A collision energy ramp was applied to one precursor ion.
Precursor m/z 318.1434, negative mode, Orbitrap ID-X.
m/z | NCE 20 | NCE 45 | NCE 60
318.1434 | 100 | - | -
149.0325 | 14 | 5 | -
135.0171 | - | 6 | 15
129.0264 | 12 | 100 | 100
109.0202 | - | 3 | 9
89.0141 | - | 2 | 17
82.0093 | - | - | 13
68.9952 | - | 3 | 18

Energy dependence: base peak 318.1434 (C14H19F3N3O2-) at low CE -> 129.0264 (C5H3F2N2-) at high CE.
Adduct: [M-H]-
Fragments: 149.0325 C5H4F3N2-, 135.0171 C4H2F3N2-, 129.0264 C5H3F2N2-, 89.0141 C5HN2-, 68.9952 CF3-
Formula: C14H20F3N3O2
Smiles: CC1(C)CC(NC(=O)Cn2ccc(C(F)(F)F)n2)C(C)(C)O1
